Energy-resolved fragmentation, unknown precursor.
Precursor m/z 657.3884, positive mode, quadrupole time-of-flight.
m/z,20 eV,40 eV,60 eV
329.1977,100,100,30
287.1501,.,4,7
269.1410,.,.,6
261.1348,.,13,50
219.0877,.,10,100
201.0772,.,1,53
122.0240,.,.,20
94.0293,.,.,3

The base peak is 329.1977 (C18H25N4O2+) when the collision energy is low and 219.0877 (C10H11N4O2+) when it is high.
Ion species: [2M+H]+
Determine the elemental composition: C18H24N4O2
Molecular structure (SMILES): Cc1c(NC(=O)c2cccc(OC(C)C)n2)cnn1C1CCCC1
